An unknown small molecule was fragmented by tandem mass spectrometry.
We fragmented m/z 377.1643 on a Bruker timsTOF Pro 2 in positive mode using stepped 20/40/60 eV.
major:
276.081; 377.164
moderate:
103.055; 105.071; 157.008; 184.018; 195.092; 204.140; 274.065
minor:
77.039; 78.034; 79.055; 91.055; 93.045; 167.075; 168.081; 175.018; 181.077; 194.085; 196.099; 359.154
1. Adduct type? [M+H]+
2. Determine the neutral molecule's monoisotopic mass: 376.1569
3. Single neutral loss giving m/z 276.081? C5H11NO
4. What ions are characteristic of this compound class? 91.055 = benzyl/tropylium
5. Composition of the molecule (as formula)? C18H24N4O3S
6. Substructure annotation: alcohol, tertiary amine, sulfonamide, benzene ring, pyridine, piperidine
7. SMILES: NS(=O)(=O)c1ccc(NCc2ccccc2CN2CCC(O)CC2)nc1
